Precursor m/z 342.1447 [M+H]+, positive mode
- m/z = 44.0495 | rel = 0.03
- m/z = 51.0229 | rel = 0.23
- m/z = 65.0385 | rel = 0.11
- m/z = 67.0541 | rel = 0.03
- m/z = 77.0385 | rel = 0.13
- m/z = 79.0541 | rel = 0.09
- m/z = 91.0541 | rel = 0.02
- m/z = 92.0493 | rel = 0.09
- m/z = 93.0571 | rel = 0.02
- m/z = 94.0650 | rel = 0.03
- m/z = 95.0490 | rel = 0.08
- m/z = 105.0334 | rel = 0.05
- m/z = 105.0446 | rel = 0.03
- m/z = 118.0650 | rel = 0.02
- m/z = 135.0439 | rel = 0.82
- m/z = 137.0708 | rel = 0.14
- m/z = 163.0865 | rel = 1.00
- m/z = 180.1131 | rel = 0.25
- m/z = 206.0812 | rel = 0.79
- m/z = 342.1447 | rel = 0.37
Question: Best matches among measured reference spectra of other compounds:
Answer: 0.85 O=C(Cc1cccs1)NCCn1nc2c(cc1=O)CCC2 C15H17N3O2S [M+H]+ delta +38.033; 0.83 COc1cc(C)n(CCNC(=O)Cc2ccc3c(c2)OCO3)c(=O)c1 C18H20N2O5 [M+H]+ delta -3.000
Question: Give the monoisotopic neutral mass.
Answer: 341.1376
Question: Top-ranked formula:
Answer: C18H19N3O4
Question: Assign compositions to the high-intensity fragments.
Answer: 206.0812 C11H12NO3+; 180.1131 C9H14N3O+; 163.0865 C9H11N2O+; 137.0708 C7H9N2O+; 135.0439 C8H7O2+
Question: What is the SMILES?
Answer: O=C(Cc1ccc2c(c1)OCO2)NCCn1nc2c(cc1=O)CCC2
Question: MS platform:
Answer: Orbitrap ID-X, MSn scans merged into one pseudo-MS2
Question: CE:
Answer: NCE 20/30/40/60 merged
